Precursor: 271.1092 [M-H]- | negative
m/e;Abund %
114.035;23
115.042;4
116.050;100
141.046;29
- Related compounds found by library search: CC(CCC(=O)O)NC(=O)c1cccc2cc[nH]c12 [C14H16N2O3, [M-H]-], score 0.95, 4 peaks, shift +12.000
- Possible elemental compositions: C7H18ClFN6O2 (+0.4 ppm), C15H16N2O3 (+1.4 ppm), C12H20ClF3O (+3.7 ppm), C12H23ClF2S (-4.5 ppm), C9H21ClN2O5 (+9.5 ppm); 27 CHNOPSFCl formulas within 10 ppm
- Assigned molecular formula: C15H16N2O3
- Interpreted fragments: 141.046 C9H5N2-; 116.050 C8H6N-; 114.035 C8H4N-
- Functional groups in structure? carboxylic acid, amide, benzene ring, indole, pyrrolidine
- Deduced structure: O=C(O)CC1CCCN1C(=O)c1cccc2cc[nH]c12
- Which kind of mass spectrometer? Bruker timsTOF Pro 2
- CE: 60 eV
- CCS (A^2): 162.3
